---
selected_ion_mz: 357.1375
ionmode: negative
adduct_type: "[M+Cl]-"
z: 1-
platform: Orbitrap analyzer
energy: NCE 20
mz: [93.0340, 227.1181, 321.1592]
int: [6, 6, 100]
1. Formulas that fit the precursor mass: C20H22N2O2 (-0.1 ppm), C12H23F5N2O2 (+0.4 ppm), C13H22N8S (-2.2 ppm); 14 CHNOPSFCl formulas within 5 ppm
2. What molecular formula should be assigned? C20H22N2O2
3. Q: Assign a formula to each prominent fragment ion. 227.1181 C14H15N2O-; 93.0340 C6H5O-
4. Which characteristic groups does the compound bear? secondary amine, benzene ring, pyridine
5. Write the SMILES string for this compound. Cc1ccc2[nH]c(CNCCCOc3ccccc3)cc(=O)c2c1
